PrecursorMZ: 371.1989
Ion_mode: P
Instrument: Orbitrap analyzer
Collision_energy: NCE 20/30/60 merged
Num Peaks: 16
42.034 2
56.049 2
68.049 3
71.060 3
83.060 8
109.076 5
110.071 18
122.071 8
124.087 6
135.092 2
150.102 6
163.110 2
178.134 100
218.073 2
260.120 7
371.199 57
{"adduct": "[M+H]+", "formula": "C19H23FN6O", "smiles": "COc1ccc2c(NC3CCCN(c4cc(C)nn4C)C3)ncnc2c1F", "name": "N-[1-(1,3-dimethyl-1H-pyrazol-5-yl)piperidin-3-yl]-8-fluoro-7-methoxyquinazolin-4-amine"}
